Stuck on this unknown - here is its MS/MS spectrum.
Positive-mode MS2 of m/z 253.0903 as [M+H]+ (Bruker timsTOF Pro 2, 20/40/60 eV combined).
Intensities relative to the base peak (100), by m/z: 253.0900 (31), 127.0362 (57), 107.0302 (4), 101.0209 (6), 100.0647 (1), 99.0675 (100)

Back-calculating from [M+H]+, 253.0903 - 1.0073 yields a neutral mass of 252.0830 Da.
Elemental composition C11H10F2N4O (+3.0 ppm, RDBE 8), picked from 18 formulas within 10 ppm.
Diagnostic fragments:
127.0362 C7H5F2+, loss of C4H6N4O
99.0675 C3H7N4+, loss of C8H4F2O
Record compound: 2-(2,4-difluorophenyl)-N-(4-methyl-4H-1,2,4-triazol-3-yl)acetamide [C11H10F2N4O] n1ncn(C)c1NC(=O)Cc1ccc(F)cc1F
